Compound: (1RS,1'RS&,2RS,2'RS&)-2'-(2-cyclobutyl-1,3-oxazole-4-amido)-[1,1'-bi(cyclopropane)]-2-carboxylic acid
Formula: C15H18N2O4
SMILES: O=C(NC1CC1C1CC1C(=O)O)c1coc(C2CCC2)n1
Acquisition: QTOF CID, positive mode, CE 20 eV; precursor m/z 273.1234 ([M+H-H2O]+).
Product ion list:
High (30-100%): m/z 150.0554 273.1233
Mid (5-30%): m/z 107.0493 167.0813 231.1131 255.1133
Low (0-5%): m/z 79.0544 106.0662 179.0815
